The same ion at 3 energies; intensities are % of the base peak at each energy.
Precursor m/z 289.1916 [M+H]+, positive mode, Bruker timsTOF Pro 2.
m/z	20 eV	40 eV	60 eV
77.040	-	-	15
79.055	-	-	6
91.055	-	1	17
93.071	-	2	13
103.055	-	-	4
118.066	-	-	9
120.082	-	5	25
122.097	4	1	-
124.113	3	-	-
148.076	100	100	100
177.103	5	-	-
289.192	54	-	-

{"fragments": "148.076 C9H10NO+, 120.082 C8H10N+, 93.071 C7H9+, 91.055 C7H7+, 77.040 C6H5+", "formula": "C17H24N2O2", "smiles": "C1COC2CCCC12CNC(=O)c1cc2c([nH]1)CCCC2"}
